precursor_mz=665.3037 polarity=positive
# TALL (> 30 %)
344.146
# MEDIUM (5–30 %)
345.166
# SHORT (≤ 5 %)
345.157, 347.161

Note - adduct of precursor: [2M+Na]+. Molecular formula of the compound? C17H23NO5. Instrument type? Bruker timsTOF Pro 2. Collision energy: 20 eV. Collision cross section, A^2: 249.5.
